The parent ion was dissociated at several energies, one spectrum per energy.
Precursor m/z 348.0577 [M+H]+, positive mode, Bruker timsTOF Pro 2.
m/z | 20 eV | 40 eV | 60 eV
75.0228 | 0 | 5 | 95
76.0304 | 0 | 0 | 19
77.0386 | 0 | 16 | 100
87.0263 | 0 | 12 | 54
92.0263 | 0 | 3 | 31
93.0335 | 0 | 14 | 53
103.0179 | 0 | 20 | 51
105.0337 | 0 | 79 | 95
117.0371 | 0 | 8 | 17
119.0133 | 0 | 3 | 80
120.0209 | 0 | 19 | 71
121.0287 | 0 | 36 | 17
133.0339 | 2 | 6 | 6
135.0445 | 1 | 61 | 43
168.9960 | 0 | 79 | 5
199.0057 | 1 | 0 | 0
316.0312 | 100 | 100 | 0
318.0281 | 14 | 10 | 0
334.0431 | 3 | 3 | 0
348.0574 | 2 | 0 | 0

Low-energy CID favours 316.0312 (C12H14NO5S2+), whereas high-energy CID favours 77.0386 (C6H5+).
Fragments	316.0312 C12H14NO5S2+; 168.9960 C7H5O3S+; 135.0445 C8H7O2+; 121.0287 C7H5O2+; 120.0209 C7H4O2+; 119.0133 C7H3O2+; 117.0371 C5H9OS+; 105.0337 C7H5O+
Formula	C13H17NO6S2
Smiles	COC(=O)c1cccc(S(=O)(=O)NCC2CCS(=O)(=O)C2)c1
